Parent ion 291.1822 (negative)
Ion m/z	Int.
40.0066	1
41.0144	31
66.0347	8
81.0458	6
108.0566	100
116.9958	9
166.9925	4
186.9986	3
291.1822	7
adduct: [M-H]-
candidate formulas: C15H32OS2 (+0.1 ppm), C15H24N4O2 (-1.5 ppm), C14H28O6 (+3.0 ppm), C8H21FN10O (+3.7 ppm), C8H24N10S (-3.9 ppm); 6 CHNOPSFCl formulas within 5 ppm
formula: C15H24N4O2
smiles: C1CC1c1cn(CC(C)NC(=O)C2(C)CCCOC2)nn1
instrument: Orbitrap ID-X, MSn scans merged into one pseudo-MS2
collision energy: stepped or merged NCE 20/30/40/60
